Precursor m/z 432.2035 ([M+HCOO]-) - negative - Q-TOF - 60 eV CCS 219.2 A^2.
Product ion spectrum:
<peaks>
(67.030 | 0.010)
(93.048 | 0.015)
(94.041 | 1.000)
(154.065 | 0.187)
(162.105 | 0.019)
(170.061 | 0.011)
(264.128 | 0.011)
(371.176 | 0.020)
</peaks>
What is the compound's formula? C23H25N5O
Canonical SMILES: CC(NC(=O)C1CCN(c2cnccn2)CC1)c1ccc(-c2ccncc2)cc1
